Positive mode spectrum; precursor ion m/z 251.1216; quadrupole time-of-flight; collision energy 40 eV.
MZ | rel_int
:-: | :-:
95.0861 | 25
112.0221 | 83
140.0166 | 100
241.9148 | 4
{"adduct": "[M+H-CH3OH]+", "formula": "C14H22N2O2S", "precursor_ion": "C13H19N2OS+", "smiles": "CCc1ncc(C(=O)NC2CC(C)(OC)C2(C)C)s1", "name": "2-ethyl-N-(3-methoxy-2,2,3-trimethylcyclobutyl)-1,3-thiazole-5-carboxamide"}
